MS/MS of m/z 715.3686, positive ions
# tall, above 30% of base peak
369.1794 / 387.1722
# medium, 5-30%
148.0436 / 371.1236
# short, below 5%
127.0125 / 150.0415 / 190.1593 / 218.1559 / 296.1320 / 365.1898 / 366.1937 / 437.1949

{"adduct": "[2M+Na]+", "formula": "C19H26N2O4", "smiles": "Cn1c(COC(=O)CC23CC4CC(CC(C4)C2)C3)cc(=O)n(C)c1=O", "name": "(1,3-dimethyl-2,6-dioxo-1,2,3,6-tetrahydropyrimidin-4-yl)methyl 2-(adamantan-1-yl)acetate", "instrument": "Bruker timsTOF Pro 2", "collision_energy": "60 eV", "ccs": "265.3"}
